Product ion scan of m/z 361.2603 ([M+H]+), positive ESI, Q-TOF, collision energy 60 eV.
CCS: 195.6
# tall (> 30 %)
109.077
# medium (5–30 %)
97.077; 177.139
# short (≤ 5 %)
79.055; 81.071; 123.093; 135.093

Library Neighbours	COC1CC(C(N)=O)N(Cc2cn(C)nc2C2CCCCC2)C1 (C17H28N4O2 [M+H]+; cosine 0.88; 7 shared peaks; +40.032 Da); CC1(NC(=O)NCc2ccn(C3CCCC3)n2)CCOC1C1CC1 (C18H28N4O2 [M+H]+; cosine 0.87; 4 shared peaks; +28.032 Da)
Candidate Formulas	C20H32N4O2 (+1.4 ppm), C18H37N2O3P (-3.2 ppm), C19H37ClN2O2 (-3.7 ppm), C15H33ClN8 (+3.8 ppm); 18 CHNOPSFCl formulas within 10 ppm
Formula	C20H32N4O2
Groups	amide; tertiary amine; piperazine; pyrazole
Smiles	Cn1cc(CN2CCN(C(=O)C3CCCO3)CC2)c(C2CCCCC2)n1
